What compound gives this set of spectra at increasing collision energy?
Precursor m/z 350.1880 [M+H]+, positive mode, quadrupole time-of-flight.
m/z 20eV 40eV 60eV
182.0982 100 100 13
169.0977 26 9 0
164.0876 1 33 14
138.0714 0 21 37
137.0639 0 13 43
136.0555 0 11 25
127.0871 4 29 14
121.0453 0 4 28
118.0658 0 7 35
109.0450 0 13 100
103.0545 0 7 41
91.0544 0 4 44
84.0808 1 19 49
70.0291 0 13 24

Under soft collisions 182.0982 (C10H13FNO+) leads; under hard collisions 109.0450 (C7H6F+) leads.
Question: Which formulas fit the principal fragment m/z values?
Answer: 182.0982 C10H13FNO+, 164.0876 C10H11FN+, 138.0714 C8H9FN+, 137.0639 C8H8FN+, 136.0555 C8H7FN+, 127.0871 C6H11N2O+, 121.0453 C8H6F+, 109.0450 C7H6F+
Question: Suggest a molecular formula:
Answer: C18H24FN3O3
Question: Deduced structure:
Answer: CC(=O)N1CCC(NC(=O)N2CCOC(c3ccccc3F)C2)CC1
